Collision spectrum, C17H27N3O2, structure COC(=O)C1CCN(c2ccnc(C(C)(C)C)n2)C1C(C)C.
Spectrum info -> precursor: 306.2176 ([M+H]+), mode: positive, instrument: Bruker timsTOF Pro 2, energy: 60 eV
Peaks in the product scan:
- medium: 121.0765	136.1005	174.1035	188.1192
- strong: 136.0878	164.1190	189.1266	204.1504
